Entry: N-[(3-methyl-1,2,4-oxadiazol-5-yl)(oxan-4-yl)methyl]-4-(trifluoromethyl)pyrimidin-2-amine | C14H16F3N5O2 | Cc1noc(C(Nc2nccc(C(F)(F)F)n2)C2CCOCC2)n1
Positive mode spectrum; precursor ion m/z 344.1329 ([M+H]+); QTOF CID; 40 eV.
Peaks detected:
97.0650 [100] "C6H9O+"; 164.0436 [83] "C5H5F3N3+"; 173.0224 [49]; 176.0436 [46] "C6H5F3N3+"; 214.0591 [29] "C9H7F3N3+"; 230.0916 [15]; 242.0903 [24] "C11H11F3N3+"; 260.1009 [33] "C11H13F3N3O+"
